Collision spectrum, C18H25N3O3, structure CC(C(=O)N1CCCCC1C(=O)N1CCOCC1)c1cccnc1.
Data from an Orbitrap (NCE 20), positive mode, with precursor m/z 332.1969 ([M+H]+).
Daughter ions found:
+++, above 30% of base peak: [217.134, 245.129]
++, 5-30%: [84.081]
